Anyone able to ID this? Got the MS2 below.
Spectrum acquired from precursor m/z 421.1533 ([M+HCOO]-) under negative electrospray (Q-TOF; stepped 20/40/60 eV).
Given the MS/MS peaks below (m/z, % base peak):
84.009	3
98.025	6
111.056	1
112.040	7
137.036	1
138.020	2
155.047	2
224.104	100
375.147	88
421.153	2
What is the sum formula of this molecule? C18H21FN4O4
Any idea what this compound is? 4-[2-(2,5-dioxopyrrolidin-1-yl)acetyl]-N-[(4-fluorophenyl)methyl]piperazine-1-carboxamide
Molecular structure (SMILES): N1(C(=O)NCc2ccc(F)cc2)CCN(C(=O)CN2C(=O)CCC2=O)CC1
